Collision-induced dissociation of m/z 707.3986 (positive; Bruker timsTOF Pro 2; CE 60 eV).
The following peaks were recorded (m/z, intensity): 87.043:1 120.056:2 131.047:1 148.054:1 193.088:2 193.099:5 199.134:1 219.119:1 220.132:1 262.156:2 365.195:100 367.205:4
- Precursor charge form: [2M+Na]+
- Neutral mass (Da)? 342.2056
- MolecularFormula: C19H26N4O2
- What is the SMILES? CCCn1nc(C(=O)N2CCCCCC2c2cccn2C)ccc1=O
